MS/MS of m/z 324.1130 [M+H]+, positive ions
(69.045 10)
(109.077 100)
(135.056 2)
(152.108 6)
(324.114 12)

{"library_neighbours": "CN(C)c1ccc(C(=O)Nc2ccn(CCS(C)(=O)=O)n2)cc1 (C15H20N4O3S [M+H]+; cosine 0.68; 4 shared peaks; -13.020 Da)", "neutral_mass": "323.1052", "formula": "C13H17N5O3S", "fragments": "109.077 C6H9N2+; 69.045 C3H5N2+", "rdbe": "8", "groups": "amide, sulfonamide, pyridine, imidazole", "smiles": "CNS(=O)(=O)c1ccc(C(=O)NC(C)(C)c2ncc[nH]2)cn1", "instrument": "Bruker timsTOF Pro 2", "collision_energy": "20/40/60 eV combined", "ccs": "184.6"}
